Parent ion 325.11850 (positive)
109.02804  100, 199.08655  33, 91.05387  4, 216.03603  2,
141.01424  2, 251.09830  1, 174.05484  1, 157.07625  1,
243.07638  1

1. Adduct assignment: [M+H]+
2. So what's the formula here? C18H16N2O4
3. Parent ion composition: C18H17N2O4+
4. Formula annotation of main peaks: 199.08655 C12H11N2O+, 109.02804 C6H5O2+
5. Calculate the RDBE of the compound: 12
6. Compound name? 5-methyl-N-{2-[(5-methyl-2-furoyl)amino]phenyl}-2-furamide
7. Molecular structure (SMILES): c1cccc(NC(=O)c2ccc(C)o2)c1NC(=O)c1ccc(C)o1
8. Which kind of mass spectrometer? Orbitrap ID-X
9. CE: 30% (normalized)
